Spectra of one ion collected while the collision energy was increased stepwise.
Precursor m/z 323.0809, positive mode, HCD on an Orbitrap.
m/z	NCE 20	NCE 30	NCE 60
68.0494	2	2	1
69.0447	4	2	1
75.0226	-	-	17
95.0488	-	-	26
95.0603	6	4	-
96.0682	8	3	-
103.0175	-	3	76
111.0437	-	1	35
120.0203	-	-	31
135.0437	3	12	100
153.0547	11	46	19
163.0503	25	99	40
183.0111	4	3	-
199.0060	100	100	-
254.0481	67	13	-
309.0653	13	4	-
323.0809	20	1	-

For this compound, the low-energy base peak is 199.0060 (C8H7O4S+) and the high-energy base peak is 135.0437 (C8H7O2+).
ADDUCT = [M+H]+
FRAGMENTS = 309.0653 C12H13N4O4S+; 254.0481 C11H12NO4S+; 199.0060 C8H7O4S+; 135.0437 C8H7O2+; 103.0175 C7H3O+; 95.0488 C6H7O+; 75.0226 C6H3+
FORMULA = C13H14N4O4S
SMILES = O=S(=O)(c1ccc(C(=O)OC)cc1)N1CC(n2ccnn2)C1
